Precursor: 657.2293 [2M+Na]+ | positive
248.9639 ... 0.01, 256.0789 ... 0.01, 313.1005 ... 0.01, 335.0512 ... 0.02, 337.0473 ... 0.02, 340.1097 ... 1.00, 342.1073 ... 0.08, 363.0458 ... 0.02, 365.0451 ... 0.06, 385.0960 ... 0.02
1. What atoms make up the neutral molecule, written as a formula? C16H19N3O2S
2. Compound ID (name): 1-cyclopropyl-1-[(3-hydroxyphenyl)methyl]-3-[(2-methyl-1,3-thiazol-4-yl)methyl]urea
3. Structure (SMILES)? Cc1nc(CNC(=O)N(Cc2cccc(O)c2)C2CC2)cs1
4. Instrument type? Bruker timsTOF Pro 2
5. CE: 40 eV
6. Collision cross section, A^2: 243.8
